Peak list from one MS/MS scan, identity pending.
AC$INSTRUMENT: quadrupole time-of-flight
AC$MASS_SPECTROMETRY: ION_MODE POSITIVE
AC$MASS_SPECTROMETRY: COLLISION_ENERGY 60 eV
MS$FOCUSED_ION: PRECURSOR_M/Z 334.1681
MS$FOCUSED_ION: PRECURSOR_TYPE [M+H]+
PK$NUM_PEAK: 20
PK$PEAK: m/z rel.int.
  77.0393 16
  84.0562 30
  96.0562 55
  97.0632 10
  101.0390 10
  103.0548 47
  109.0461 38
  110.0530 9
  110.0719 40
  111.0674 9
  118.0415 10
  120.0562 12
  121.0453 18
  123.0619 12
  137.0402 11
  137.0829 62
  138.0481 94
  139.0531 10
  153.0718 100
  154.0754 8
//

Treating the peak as [M+H]+ leaves a neutral of 334.1681 - 1.0073 = 333.1608 Da.
37 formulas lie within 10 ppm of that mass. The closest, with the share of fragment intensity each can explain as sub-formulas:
C16H20FN5O2 +2.2 ppm, 100%
C11H21ClFN9 +4.7 ppm, 93%
C11H18F3N9 -8.7 ppm, 95%
Fragment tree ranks C16H20FN5O2 first (+2.2 ppm, RDBE 9).
Major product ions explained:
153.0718 C9H10FO+, loss of C7H11N5O
137.0402 C8H6FO+, loss of C8H15N5O
123.0619 C8H8F+, loss of C8H13N5O2
121.0453 C8H6F+, loss of C8H15N5O2
109.0461 C7H6F+, loss of C9H15N5O2; fluorobenzyl
103.0548 C8H7+, loss of C8H14FN5O2
84.0562 C3H6N3+, loss of C13H15FN2O2
Which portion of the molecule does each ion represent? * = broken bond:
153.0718 *CCc1ccc(OC)c(F)c1
137.0402 *Cc1ccc(OC)c(F)c1
123.0619 *CCc1ccc(*)c(F)c1
121.0453 *CCc1ccc(*)c(F)c1
The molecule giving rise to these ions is COc1ccc(CCNC(=O)C2Cn3c(C)nnc3CN2)cc1F (C16H20FN5O2).
Remember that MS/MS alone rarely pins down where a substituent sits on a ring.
